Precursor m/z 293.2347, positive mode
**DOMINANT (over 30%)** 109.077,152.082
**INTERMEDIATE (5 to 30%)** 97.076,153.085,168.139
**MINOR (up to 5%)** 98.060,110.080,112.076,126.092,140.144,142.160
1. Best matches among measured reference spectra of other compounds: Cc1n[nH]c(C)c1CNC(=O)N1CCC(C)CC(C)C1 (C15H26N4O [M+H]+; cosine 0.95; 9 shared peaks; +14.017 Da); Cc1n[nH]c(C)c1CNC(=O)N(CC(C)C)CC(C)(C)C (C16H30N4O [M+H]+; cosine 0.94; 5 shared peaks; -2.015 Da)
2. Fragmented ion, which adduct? [M+H]+
3. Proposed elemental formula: C16H28N4O
4. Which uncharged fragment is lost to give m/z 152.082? C9H19N
5. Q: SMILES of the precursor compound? Cc1c(CNC(=O)N2CCCCC2CC(C)C)cnn1C
6. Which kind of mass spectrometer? Bruker timsTOF Pro 2
7. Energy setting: 40 eV
8. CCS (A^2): 179.0
